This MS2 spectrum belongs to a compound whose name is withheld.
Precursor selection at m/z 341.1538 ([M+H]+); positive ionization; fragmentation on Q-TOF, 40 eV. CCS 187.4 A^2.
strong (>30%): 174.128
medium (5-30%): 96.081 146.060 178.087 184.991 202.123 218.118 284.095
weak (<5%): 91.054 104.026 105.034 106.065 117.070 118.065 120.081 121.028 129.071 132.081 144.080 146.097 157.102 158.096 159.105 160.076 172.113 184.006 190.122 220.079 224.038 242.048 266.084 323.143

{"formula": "C16H24N2O4S", "smiles": "CC(O)CNS(=O)(=O)c1ccc(C(=O)N2CCCCCC2)cc1", "name": "4-(azepane-1-carbonyl)-N-(2-hydroxypropyl)benzene-1-sulfonamide"}
